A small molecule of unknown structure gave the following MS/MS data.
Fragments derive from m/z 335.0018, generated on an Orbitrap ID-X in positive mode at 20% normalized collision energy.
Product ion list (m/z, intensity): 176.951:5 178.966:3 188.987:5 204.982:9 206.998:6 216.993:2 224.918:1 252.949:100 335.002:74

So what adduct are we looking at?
[M+H]+
What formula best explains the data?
C12H12Cl2N2O3S
Which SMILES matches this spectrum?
CCOc1cc(Cl)c(S(=O)(=O)n2ccnc2C)cc1Cl
